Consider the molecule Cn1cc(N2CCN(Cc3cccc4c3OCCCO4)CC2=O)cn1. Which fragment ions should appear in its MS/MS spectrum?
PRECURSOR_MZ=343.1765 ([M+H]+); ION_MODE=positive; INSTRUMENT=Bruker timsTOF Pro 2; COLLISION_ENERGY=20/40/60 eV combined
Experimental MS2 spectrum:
BIG PEAKS: m/z 163.0760
MID-SIZE PEAKS: m/z 135.0446 343.1766 77.0385 107.0493
SMALL PEAKS: m/z 79.0542 117.0705 123.0446 91.0545 315.1811
